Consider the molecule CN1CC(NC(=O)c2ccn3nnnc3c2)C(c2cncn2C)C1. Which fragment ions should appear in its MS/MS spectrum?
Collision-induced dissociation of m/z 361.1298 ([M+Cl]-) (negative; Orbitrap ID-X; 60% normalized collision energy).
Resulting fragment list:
Dominant [30-100%]: 50.0031 [C3N-], 91.0296 [C5H3N2-] | Intermediate [5-30%]: 41.9980 [CNO-], 64.0188 [C4H2N-], 129.1028 [C6H13N2O-]
